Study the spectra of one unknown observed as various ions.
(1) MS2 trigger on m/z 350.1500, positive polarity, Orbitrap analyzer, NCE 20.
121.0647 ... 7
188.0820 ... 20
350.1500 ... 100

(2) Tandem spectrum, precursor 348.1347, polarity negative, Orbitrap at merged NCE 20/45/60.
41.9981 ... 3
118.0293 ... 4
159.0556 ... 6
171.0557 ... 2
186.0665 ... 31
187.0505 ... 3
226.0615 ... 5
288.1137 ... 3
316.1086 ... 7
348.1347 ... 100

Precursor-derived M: 349.1427 from 350.1500 as [M+H]+; 349.1420 from 348.1347 as [M-H]-.
formula	C20H19N3O3
fragments	from the [M+H]+ precursor, 188.0820 C10H10N3O+, 121.0647 C8H9O+
smiles	COc1ccccc1CCC(=O)Nc1cnc(-c2cccc(O)c2)nc1
